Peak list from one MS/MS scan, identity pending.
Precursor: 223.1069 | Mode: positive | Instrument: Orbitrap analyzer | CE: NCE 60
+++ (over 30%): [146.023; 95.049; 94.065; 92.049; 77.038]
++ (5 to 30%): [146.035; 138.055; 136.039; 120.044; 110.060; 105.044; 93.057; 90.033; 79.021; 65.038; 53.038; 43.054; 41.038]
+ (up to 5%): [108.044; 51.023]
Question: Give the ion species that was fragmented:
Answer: [M+H]+
Question: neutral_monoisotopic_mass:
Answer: 222.1004
Question: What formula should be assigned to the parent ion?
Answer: C11H15N2O3+
Question: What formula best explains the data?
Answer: C11H14N2O3
Question: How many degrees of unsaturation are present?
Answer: 6
Question: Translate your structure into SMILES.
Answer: CC(C)NC(=O)Nc1cccc(C(=O)O)c1
Question: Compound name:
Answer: 3-{[(propan-2-yl)carbamoyl]amino}benzoic acid
